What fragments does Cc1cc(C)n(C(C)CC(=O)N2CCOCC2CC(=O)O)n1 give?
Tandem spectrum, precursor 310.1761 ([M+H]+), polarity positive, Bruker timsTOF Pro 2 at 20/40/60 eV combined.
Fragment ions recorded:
69.0341 | 9 = C4H5O+; 86.0606 | 38 = C4H8NO+;
97.0765 | 62 = C5H9N2+; 123.0922 | 14 = C7H11N2+;
128.0707 | 2 = C6H10NO2+; 130.0504 | 13 = C5H8NO3+;
146.0817 | 19 = C6H12NO3+; 154.0869 | 11 = C8H12NO2+;
165.1024 | 100 = C9H13N2O+; 196.0970 | 11 = C10H14NO3+;
214.1077 | 22 = C10H16NO4+; 310.1764 | 38 = C15H24N3O4+
CCS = 171.9
